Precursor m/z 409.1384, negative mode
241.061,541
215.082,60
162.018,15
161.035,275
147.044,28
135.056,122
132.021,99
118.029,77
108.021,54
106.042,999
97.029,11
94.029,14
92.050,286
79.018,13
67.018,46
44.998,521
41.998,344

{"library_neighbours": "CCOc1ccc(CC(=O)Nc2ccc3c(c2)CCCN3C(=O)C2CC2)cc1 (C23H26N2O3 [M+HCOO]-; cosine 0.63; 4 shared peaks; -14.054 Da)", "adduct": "[M+HCOO]-", "formula": "C21H20N2O4", "smiles": "COc1ccc(CC(=O)Nc2cccc(C(=O)NCc3ccco3)c2)cc1", "name": "N-(2-furylmethyl)-3-{[(4-methoxyphenyl)acetyl]amino}benzamide", "instrument": "Orbitrap ID-X", "collision_energy": "60% (normalized)"}
